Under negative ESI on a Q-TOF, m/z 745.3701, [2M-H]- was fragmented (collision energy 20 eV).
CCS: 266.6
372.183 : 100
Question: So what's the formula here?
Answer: C21H27NO5
Question: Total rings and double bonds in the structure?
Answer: 9
